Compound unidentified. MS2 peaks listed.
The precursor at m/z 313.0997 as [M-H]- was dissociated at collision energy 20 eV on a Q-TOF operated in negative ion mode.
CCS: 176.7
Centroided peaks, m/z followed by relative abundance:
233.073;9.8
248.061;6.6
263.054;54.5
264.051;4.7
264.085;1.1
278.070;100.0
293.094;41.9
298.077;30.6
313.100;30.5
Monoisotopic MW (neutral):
314.1067
Precursor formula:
C17H14FN2O3-
Give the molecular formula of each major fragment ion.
298.077 C16H11FN2O3-, 293.094 C17H13N2O3-, 278.070 C16H10N2O3-
Calculated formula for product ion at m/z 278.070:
C16H10N2O3-
In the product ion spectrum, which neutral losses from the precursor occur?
CH3 (a methyl radical) to 298.077; FH (hydrogen fluoride) to 293.094
Molecular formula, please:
C17H15FN2O3
What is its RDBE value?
11
Can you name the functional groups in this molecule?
amide, methoxy, benzene ring, indole, aryl fluoride
Structure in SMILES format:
c1c(NC(=O)c2cc3ccccc3[nH]2)c(F)cc(OC)c1OC
Identity:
N-(2-fluoro-4,5-dimethoxyphenyl)-1H-indole-2-carboxamide
